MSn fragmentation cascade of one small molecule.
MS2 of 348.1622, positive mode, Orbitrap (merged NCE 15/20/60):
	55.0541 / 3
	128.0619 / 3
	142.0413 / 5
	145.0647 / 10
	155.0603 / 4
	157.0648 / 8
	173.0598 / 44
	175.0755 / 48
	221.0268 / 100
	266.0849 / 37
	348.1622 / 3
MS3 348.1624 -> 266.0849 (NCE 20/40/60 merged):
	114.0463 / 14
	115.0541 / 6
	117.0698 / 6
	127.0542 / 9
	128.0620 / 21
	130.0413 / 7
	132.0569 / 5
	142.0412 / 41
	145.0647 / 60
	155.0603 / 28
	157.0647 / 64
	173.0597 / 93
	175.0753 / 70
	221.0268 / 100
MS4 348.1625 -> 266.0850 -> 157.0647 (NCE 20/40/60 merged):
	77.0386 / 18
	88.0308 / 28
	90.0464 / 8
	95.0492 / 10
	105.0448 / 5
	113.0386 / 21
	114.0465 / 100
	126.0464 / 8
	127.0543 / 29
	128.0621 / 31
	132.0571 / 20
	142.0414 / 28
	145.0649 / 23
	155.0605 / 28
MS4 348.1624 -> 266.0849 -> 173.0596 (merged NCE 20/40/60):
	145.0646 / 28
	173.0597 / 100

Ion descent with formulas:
C19H26NO3S+ -(C6H10)-> C13H16NO3S+ -(C2H7NO2S)-> C11H9O+
Adduct	[M+H]+
Formula	C19H25NO3S
Smiles	CCN(C1CCCCC1)S(=O)(=O)c1ccc(OC)c2ccccc12
